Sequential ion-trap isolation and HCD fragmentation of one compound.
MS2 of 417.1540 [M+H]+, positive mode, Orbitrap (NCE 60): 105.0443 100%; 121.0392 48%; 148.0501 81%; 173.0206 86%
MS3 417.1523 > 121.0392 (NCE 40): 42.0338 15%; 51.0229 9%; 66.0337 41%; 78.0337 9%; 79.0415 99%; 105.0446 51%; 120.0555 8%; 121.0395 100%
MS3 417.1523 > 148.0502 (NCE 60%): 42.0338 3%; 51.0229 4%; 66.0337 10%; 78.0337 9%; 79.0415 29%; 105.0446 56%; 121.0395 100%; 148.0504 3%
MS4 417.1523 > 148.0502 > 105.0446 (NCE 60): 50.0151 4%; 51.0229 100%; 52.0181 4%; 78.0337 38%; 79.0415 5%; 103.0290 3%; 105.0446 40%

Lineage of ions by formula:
C21H20F3N4O2+ -(C14H14F3NO)-> C7H6N3O+ -(CHNO)-> C6H5N2+
1. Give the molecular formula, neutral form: C21H19F3N4O2
2. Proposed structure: O=C(NC1(c2nc(-c3ccncc3)no2)CCCCC1)c1ccc(C(F)(F)F)cc1
